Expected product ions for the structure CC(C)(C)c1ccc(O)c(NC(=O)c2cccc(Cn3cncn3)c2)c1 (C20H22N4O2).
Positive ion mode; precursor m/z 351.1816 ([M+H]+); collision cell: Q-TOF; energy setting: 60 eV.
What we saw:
{"x": [89.039,90.047,118.042,122.061,131.061,152.062,153.070,158.070,180.081,181.065,209.067],
 "int": [46,100,18,3,3,9,13,2,5,10,4],
 "assignment": ["C7H5+","C7H6+","","C7H8NO+","","","","C9H8N3+","C13H10N+","",""]}
